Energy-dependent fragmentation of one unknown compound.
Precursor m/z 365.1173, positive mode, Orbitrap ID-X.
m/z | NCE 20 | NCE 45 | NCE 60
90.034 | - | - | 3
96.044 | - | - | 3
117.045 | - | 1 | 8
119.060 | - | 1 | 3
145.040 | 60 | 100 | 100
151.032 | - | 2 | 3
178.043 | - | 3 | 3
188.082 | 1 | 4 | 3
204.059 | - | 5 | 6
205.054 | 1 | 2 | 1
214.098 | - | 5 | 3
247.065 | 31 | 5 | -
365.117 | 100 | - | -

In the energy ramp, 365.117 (C18H17N6OS+) starts as the base peak and 145.040 (C8H5N2O+) ends as it.
Which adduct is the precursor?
[M+H]+
Fragment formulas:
247.065 C11H11N4OS+, 145.040 C8H5N2O+
Provide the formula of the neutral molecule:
C18H16N6OS
Top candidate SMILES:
O=C(c1cnc2ccccn12)N1CCN(c2ncnc3ccsc23)CC1
